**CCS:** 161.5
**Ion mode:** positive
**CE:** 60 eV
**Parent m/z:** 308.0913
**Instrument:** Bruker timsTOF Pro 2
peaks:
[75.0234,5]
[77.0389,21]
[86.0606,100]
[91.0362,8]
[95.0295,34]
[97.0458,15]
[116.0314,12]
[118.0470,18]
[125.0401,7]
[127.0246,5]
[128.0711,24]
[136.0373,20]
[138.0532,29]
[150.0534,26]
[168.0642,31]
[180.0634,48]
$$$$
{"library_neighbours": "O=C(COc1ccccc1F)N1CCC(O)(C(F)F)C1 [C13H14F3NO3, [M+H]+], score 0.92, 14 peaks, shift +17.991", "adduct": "[M+H]+", "candidate_formulas": "C6H13F4N7OS (+0.6 ppm), C8H19F2N3O3S2 (+1.4 ppm), C13H13F4NO3 (+2.8 ppm), C8H15Cl2N9 (+4.2 ppm), C9H18N5O3PS (-9.0 ppm); 56 CHNOPSFCl formulas within 10 ppm", "formula": "C13H13F4NO3", "smiles": "O=C(COc1ccccc1F)N1CCC(O)(C(F)(F)F)C1", "name": "2-(2-fluorophenoxy)-1-[3-hydroxy-3-(trifluoromethyl)pyrrolidin-1-yl]ethan-1-one"}
